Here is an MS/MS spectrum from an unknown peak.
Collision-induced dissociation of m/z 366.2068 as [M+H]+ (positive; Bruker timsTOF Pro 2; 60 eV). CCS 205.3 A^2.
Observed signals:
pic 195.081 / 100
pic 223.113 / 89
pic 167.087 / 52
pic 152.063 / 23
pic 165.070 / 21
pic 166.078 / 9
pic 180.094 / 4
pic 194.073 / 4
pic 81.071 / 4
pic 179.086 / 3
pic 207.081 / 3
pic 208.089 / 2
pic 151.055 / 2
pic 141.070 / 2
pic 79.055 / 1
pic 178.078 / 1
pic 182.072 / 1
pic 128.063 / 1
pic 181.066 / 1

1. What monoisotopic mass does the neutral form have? 365.1991
2. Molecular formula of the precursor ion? C23H28NO3+
3. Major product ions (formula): 223.113 C16H15O+; 195.081 C14H11O+; 167.087 C13H11+; 165.070 C13H9+; 152.063 C12H8+
4. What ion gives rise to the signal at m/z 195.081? C14H11O+
5. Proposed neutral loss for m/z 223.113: C7H13NO2
6. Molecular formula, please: C23H27NO3
7. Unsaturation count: 11
8. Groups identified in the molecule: amide, alcohol, benzene ring
9. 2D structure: O=C(NCc1ccc(-c2ccc3c(c2)CCCO3)cc1)C1CCC(O)CC1
